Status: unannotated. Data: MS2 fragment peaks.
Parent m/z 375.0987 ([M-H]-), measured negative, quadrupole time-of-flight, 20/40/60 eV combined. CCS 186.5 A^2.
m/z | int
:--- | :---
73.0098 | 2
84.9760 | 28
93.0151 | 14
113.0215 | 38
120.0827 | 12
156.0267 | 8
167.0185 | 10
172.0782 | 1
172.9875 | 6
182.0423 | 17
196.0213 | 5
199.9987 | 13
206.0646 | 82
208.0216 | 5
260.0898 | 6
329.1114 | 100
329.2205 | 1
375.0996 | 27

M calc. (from [M-H]-): 375.0987 + 1.0073 = 376.1060 Da
We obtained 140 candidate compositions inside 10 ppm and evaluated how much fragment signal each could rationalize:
C10H20F3N6O2PS +0.4 ppm, 98%
C19H18F2N2O2S +0.7 ppm, 100%
C9H16F4N8O2S +1.8 ppm, 98%
C16H19F3N2O3S -2.3 ppm, 100%
The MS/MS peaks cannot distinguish C19H18F2N2O2S from C16H19F3N2O3S. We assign C19H18F2N2O2S (+0.7 ppm error, RDBE 11).
Fragments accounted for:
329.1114 C18H15F2N2O2-, loss of CH2S
208.0216 C10H4F2NO2-, loss of C9H13NS
206.0646 C11H12NOS-, loss of C8H5F2NO
199.9987 C8H4F2NOS-, loss of C11H13NO
196.0213 C9H4F2NO2-, loss of C10H13NS
182.0423 C9H6F2NO-, loss of C10H11NOS
156.0267 C7H4F2NO-, loss of C12H13NOS
113.0215 C6H3F2-, loss of C13H14N2O2S
93.0151 C6H2F-, loss of C13H15FN2O2S
Annotated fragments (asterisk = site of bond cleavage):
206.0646 *SCC(*)C(=O)Nc1ccc(C)cc1C
199.9987 *SCN(*)C(=O)c1cc(F)cc(F)c1
156.0267 *N(*)C(=O)c1cc(F)cc(F)c1
113.0215 *c1cc(F)cc(F)c1
The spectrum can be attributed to 3-(3,5-difluorobenzoyl)-N-(2,4-dimethylphenyl)-1,3-thiazolidine-4-carboxamide, C19H18F2N2O2S, Cc1ccc(NC(=O)C2CSCN2C(=O)c2cc(F)cc(F)c2)c(C)c1.
